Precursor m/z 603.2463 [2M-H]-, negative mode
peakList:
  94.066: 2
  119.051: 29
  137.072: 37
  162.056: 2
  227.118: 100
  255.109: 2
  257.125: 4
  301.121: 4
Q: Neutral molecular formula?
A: C16H18N2O4
Q: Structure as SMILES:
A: COc1ccc(CNC(=O)C2(C#N)CCCC2)cc1C(=O)O
Q: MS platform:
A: Bruker timsTOF Pro 2
Q: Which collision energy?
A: 60 eV
Q: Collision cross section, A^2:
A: 235.5
